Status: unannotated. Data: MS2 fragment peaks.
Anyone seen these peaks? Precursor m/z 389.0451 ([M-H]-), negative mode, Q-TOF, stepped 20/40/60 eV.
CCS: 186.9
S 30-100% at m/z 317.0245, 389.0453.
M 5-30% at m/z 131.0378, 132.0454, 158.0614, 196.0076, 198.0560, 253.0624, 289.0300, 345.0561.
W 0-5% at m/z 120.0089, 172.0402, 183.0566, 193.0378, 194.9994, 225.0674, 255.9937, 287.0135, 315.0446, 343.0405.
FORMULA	C17H14N2O7S
SMILES	O=C1Cc2cc(S(=O)(=O)Nc3cc4c(cc3C(=O)O)OCCO4)ccc2N1
NAME	7-(2-oxo-2,3-dihydro-1H-indole-5-sulfonamido)-2,3-dihydro-1,4-benzodioxine-6-carboxylic acid
